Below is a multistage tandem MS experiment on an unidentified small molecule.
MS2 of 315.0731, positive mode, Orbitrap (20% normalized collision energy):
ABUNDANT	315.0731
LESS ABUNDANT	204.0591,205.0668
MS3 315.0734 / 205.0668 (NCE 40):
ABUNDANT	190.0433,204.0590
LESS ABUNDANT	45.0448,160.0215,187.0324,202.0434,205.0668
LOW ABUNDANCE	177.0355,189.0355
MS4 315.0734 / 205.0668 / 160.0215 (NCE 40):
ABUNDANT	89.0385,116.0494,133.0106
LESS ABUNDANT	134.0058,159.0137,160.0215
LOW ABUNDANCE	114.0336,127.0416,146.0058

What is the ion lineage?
C15H15N4S2+, minus C5H4NS gives C10H11N3S+, minus CH5N2 gives C9H6NS+
Adduct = [M+H]+
Formula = C15H14N4S2
Smiles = C(=NNc1ncnc2sc3c(c12)CCCC3)c1cccs1
